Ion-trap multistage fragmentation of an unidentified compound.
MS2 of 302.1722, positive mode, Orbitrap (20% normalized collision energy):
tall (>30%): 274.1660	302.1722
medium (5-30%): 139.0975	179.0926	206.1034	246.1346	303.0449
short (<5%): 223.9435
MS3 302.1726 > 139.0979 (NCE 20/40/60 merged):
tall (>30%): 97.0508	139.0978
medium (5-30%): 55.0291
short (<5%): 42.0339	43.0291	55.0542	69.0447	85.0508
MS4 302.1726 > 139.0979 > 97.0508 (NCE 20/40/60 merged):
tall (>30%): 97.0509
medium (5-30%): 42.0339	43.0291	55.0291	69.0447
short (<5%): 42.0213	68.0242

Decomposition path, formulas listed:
C14H20N7O+ -(C8H9N3O)-> C6H11N4+ -(C3H6)-> C3H5N4+
Which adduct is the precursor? [M+H]+. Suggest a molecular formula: C14H19N7O. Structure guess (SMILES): CC1CN(C(=O)c2cn(CC3CCC3)nn2)c2ncnn2C1.
